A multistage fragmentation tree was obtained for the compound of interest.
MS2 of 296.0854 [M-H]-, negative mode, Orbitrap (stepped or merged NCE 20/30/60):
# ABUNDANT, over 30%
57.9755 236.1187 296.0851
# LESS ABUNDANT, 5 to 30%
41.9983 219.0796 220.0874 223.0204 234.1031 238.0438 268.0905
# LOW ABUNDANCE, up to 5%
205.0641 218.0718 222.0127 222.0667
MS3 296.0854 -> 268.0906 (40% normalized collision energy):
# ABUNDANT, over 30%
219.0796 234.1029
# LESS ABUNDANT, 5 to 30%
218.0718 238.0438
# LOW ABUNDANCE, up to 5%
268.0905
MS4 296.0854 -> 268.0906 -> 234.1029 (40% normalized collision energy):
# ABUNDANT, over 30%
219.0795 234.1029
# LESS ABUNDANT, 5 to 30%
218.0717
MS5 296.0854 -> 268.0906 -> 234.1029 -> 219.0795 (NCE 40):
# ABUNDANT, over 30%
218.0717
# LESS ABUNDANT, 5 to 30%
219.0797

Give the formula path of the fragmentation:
C16H14N3OS- -(CO)-> C15H14N3S- -(H2S)-> C15H12N3- -(CH3)-> C14H9N3-
Formula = C16H15N3OS
Class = Organoheterocyclic compounds > Benzoxazines
Smiles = Cn1c(C#N)ccc1-c1ccc2c(c1)C(C)(C)OC(=S)N2
Name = Tanaproget
